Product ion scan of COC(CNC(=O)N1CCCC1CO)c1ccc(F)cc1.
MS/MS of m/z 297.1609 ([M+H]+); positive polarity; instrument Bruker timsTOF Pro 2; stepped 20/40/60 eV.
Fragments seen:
**s [30-100%]** 265.135 [C14H18FN2O2+] / 138.072 [C8H9FN+] / 128.071 [C6H10NO2+]
**m [5-30%]** 118.065 [C8H8N+] / 102.092 [C5H12NO+] / 101.039 [C8H5+] / 91.055 [C7H7+] / 85.065 [C5H9O+] / 84.081 [C5H10N+]
**w [0-5%]** 297.162 [C15H22FN2O3+] / 121.045 [C8H6F+] / 111.044 [C6H7O2+] / 109.045 [C7H6F+] / 100.076 [C5H10NO+] / 82.066 [C5H8N+] / 67.055 [C5H7+]
Ion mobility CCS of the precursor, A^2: 168.4
